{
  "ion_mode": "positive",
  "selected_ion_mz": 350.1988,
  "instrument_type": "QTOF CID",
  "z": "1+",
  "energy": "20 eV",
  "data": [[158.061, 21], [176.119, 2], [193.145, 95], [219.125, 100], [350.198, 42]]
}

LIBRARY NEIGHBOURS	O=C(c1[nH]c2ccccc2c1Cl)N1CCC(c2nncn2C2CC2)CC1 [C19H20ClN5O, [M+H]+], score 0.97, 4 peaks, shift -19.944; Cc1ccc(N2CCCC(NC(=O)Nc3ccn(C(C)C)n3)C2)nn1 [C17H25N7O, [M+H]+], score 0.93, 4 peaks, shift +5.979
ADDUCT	[M+H]+
NEUTRAL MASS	349.1903
CANDIDATE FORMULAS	C20H23N5O (+3.6 ppm), C16H28FNO6 (+4.2 ppm), C12H27N7O3S (+5.5 ppm); 27 CHNOPSFCl formulas within 10 ppm
FORMULA	C20H23N5O
FRAGMENTS	219.125 C11H15N4O+, 193.145 C10H17N4+, 158.061 C10H8NO+
RDBE	12
GROUPS	amide, benzene ring, indole, piperidine
SMILES	Cc1ccc2cc(C(=O)N3CCC(c4n[nH]c(C5CC5)n4)CC3)[nH]c2c1
